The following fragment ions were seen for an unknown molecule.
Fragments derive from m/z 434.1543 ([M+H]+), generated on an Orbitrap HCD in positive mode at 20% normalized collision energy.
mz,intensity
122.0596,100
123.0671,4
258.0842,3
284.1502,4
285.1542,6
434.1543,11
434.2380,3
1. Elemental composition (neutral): C19H18F3N7O2
2. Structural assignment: COc1ccc(-n2nnc(C(=O)N3CCN(c4ccc(C(F)(F)F)cn4)CC3)n2)cc1
